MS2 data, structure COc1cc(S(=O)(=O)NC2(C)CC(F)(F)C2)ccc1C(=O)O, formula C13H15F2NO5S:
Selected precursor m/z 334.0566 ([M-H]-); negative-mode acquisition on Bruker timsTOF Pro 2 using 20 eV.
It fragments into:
121.0653 5
145.0656 12
165.0554 45
186.0920 5
189.0556 38
190.0533 11
230.0820 5
250.0555 100
270.0602 26 C12H13FNO3S-
294.0438 56 C13H12NO5S-
314.0507 47 C13H13FNO5S-
334.0566 21 C13H14F2NO5S-
Ion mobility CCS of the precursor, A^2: 172.3
